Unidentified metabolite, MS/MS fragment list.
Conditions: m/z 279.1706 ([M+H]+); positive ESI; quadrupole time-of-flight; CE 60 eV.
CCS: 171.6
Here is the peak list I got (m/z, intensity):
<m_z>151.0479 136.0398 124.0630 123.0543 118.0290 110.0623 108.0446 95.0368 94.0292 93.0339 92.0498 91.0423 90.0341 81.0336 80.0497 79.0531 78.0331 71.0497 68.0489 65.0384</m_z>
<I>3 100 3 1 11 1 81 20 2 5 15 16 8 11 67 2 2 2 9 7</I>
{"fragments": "136.0398 C7H6NO2+; 118.0290 C7H4NO+; 108.0446 C6H6NO+; 95.0368 C5H5NO+; 92.0498 C6H6N+; 91.0423 C6H5N+; 81.0336 C5H5O+; 80.0497 C5H6N+", "formula": "C15H22N2O3", "smiles": "c1c(C)c(C(=O)NCC2CCOC2C(C)C)c[nH]c1=O"}
